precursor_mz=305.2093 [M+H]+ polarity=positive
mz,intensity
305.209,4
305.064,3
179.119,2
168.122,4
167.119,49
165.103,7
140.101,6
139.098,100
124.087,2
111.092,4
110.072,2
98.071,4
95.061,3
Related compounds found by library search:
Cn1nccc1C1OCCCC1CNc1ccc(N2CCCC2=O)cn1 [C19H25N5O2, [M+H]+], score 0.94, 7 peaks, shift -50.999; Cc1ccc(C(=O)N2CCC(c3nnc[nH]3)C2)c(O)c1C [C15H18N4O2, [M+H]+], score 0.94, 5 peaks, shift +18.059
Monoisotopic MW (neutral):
304.2012
Which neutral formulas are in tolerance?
C13H29N4O2P (-2.6 ppm), C15H24N6O (+2.8 ppm), C14H28N2O5 (+7.2 ppm); 14 CHNOPSFCl formulas within 10 ppm
Formula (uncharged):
C15H24N6O
What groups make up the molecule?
secondary amine, pyrazole
Structure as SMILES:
CCn1nncc1CNCC1CCCOC1c1cnn(C)c1
Substance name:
[(1-ethyl-1H-1,2,3-triazol-5-yl)methyl]({[(2R,3S)-2-(1-methyl-1H-pyrazol-4-yl)oxan-3-yl]methyl})amine
MS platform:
Bruker timsTOF Pro 2
CE:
20 eV
Collision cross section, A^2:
170.0
